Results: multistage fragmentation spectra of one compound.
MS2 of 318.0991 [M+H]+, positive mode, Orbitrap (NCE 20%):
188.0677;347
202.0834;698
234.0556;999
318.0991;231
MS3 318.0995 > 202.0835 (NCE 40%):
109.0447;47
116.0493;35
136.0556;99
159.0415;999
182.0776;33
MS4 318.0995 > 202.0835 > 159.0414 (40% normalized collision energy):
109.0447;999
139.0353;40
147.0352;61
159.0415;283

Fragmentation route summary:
C12H15F3N5S+ -(C2H4N4S)-> C10H11F3N+ -(C2H5N)-> C8H6F3+
{"formula": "C12H14F3N5S", "smiles": "Cn1nnnc1SCCNCc1ccccc1C(F)(F)F"}
